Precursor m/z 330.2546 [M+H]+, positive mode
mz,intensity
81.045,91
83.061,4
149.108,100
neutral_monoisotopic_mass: 329.2467. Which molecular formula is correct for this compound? C20H31N3O. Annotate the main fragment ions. 149.108 C9H13N2+; 83.061 C4H7N2+; 81.045 C4H5N2+. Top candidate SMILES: c1cn(C2CCCC2)nc1CN1CC2(CCC2)C1C1CCOCC1. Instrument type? Bruker timsTOF Pro 2. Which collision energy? 40 eV. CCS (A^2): 185.1.
